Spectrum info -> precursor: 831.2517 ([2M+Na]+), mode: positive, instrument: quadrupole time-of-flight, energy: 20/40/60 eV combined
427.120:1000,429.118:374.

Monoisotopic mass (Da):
404.1303
Which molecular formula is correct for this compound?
C21H22ClFN2O3
Determine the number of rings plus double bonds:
11
